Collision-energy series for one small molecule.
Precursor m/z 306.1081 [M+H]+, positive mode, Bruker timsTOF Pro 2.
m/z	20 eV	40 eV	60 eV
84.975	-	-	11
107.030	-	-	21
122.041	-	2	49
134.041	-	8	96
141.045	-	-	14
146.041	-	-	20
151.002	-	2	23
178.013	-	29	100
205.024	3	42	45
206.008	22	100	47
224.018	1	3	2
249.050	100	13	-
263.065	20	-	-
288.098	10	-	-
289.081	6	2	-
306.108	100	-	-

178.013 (C9H5FNS+) becomes the base peak at high energy, while 306.108 (C15H17FN3OS+) holds that role at low energy.
List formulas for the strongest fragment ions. 263.065 C13H12FN2OS+, 249.050 C12H10FN2OS+, 206.008 C10H5FNOS+, 205.024 C10H6FN2S+, 178.013 C9H5FNS+. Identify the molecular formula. C15H16FN3OS. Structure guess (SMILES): CC1CN(C(=O)c2csc(-c3ccccc3F)n2)CCN1. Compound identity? 1-[2-(2-fluorophenyl)-1,3-thiazole-4-carbonyl]-3-methylpiperazine.
